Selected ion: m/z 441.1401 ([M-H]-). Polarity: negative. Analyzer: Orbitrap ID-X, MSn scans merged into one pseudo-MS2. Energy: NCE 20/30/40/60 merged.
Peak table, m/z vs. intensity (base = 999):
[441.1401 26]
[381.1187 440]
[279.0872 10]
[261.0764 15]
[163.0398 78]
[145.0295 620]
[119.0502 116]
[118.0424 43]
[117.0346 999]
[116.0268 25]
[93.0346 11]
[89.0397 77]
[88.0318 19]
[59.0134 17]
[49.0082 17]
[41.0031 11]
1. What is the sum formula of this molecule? C20H26O11
2. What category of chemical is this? Lipids and lipid-like molecules > Glycerolipids
3. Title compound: Regaloside B
4. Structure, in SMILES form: O(CC(COC(=O)C=Cc1ccc(O)cc1)OC1OC(CO)C(O)C(O)C1O)C(C)=O
5. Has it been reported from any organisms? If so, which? Lilium regale, Lilium mackliniae, Lilium brownii, among others
